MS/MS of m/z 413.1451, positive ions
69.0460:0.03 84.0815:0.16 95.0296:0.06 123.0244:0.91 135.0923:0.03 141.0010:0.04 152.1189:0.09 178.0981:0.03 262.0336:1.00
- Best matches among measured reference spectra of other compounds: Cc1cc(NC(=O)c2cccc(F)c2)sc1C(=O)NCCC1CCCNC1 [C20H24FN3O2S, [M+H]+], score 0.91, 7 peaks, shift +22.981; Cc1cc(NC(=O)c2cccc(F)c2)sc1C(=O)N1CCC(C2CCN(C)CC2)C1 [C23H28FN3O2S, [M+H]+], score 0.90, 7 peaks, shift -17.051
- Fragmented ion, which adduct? [M+H]+
- Neutral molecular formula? C21H21FN4O2S
- What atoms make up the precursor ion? C21H22FN4O2S+
- RDBE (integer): 13
- Write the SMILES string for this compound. Cc1cc(NC(=O)c2cccc(F)c2)sc1C(=O)N1CCCCC1c1ncc[nH]1
- Instrument: Bruker timsTOF Pro 2
- Collision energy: 40 eV
- CCS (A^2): 203.7
